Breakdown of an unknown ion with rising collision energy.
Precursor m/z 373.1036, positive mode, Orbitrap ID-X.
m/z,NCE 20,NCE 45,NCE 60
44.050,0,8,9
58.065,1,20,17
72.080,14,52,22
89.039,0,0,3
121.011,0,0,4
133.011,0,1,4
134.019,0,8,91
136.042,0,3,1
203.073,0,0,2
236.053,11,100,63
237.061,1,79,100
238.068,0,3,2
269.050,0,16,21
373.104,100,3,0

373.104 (C19H21N2O2S2+) rules the low-energy spectrum, and 237.061 (C15H11NS+) rules the high-energy one.
So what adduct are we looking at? [M+H]+. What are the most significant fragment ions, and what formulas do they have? 237.061 C15H11NS+; 236.053 C15H10NS+; 72.080 C4H10N+; 58.065 C3H8N+. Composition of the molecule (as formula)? C19H20N2O2S2. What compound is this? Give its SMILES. n1c(-c2cccc(S(=O)(=O)N(CC)CC)c2)csc1-c1ccccc1.
